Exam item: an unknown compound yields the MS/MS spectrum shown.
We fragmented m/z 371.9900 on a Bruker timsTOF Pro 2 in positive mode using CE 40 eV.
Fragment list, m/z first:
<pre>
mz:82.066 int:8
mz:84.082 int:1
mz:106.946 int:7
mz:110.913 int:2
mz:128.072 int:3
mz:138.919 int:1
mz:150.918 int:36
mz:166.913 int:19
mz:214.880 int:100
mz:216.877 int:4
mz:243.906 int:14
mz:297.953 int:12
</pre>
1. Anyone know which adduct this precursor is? [M+H]+
2. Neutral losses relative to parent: C3H6O2 (C3H6O2 (methyl acetate or propionic acid)) to 297.953
3. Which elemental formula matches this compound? C12H15Cl2NO4S2
4. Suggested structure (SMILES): CCOC(=O)C1CCN(S(=O)(=O)c2cc(Cl)sc2Cl)CC1
